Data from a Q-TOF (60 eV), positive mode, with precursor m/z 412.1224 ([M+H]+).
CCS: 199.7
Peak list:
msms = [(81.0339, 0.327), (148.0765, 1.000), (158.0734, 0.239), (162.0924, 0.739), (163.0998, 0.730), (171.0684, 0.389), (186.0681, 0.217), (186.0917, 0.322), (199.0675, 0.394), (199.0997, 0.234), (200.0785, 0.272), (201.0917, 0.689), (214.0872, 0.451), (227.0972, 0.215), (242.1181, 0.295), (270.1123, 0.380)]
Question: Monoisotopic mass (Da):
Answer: 411.1140
Question: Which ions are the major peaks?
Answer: 270.1123 C16H16NO3+; 214.0872 C13H12NO2+; 163.0998 C10H13NO+; 162.0924 C10H12NO+; 148.0765 C9H10NO+
Question: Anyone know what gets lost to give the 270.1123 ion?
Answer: C6H6O2S
Question: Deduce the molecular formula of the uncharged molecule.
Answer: C22H21NO5S
Question: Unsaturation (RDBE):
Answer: 13
Question: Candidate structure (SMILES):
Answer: COc1ccc2c(c1)CCCN2C(=O)c1ccc(CS(=O)(=O)c2ccccc2)o1
